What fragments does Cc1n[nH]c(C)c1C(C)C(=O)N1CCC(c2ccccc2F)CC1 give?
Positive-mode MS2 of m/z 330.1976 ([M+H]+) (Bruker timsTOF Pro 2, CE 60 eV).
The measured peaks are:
135.061 [2][C9H8F+] 123.092 [100][C7H11N2+] 109.076 [3][C6H9N2+] 109.045 [7][C7H6F+] 108.069 [3][C6H8N2+] 97.076 [4][C5H9N2+] 97.040 [4] 95.061 [4][C5H7N2+] 83.073 [10][C5H9N+] 82.065 [13][C5H8N+] 81.057 [2][C5H7N+] 80.049 [4][C5H6N+] 68.050 [9][C4H6N+] 67.042 [5][C4H5N+]
CCS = 187.4
